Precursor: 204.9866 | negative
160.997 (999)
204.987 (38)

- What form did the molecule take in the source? [M-H]-
- What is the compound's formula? C8H5ClF2O2
- Interpreted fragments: 160.997 C7H4ClF2-
- Which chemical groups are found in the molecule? carboxylic acid; benzene ring; aryl chloride
- SMILES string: O=C(O)C(F)(F)c1cccc(Cl)c1
- Instrument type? Orbitrap ID-X
- Collision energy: NCE 20
